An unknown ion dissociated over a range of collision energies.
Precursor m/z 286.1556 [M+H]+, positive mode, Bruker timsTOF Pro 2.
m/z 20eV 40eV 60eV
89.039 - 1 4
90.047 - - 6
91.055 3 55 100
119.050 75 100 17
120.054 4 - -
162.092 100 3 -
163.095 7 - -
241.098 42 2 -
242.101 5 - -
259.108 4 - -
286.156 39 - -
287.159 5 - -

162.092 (C10H12NO+) rules the low-energy spectrum, and 91.055 (C7H7+) rules the high-energy one.
{"formula": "C16H19N3O2", "name": "3-[(4,5-dimethyl-6-oxo-1,6-dihydropyrimidin-1-yl)methyl]-N,N-dimethylbenzamide", "smiles": "Cc1ncn(Cc2cccc(C(=O)N(C)C)c2)c(=O)c1C"}
